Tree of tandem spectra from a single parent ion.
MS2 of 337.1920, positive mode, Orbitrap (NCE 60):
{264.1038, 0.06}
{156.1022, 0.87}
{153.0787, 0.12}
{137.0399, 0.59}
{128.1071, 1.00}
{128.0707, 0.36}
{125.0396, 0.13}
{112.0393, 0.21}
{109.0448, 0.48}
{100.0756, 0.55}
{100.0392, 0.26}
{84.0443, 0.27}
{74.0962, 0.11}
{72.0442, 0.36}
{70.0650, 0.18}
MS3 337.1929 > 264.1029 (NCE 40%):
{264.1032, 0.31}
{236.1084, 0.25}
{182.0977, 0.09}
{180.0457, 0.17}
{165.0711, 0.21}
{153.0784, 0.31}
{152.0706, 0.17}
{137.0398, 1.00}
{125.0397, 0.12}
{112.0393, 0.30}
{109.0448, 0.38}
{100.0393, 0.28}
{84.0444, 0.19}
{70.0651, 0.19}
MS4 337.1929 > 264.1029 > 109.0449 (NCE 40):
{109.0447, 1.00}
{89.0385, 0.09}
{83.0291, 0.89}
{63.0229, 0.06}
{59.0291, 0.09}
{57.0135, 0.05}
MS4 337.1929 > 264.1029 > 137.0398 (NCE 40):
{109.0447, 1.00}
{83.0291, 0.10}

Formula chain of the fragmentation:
C18H26FN2O3+ -(C4H11N)-> C14H15FNO3+ -(C7H9NO3)-> C7H6F+
C18H26FN2O3+ -(C4H11N)-> C14H15FNO3+ -(C6H9NO2)-> C8H6FO+
1. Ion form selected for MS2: [M+H]+
2. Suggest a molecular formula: C18H25FN2O3
3. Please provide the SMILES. CCN(CC)C(=O)CCC(=O)N1CCC(Oc2cccc(F)c2)C1
